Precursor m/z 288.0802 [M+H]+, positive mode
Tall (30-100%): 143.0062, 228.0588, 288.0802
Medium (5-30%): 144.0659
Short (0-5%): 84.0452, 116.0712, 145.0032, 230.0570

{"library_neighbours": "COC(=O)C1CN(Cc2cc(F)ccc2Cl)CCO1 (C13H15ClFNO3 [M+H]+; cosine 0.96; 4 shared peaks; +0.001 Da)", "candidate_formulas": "C13H15ClFNO3 (+1.7 ppm), C9H16F2NO5P (-1.7 ppm), C6H12ClF2N7O2 (+7.0 ppm), C8H18ClN3O4S (+7.9 ppm); 40 CHNOPSFCl formulas within 10 ppm", "formula": "C13H15ClFNO3", "smiles": "COC(=O)C1CN(Cc2cccc(Cl)c2F)CCO1", "instrument": "Bruker timsTOF Pro 2", "collision_energy": "20 eV", "ccs": "163.1"}
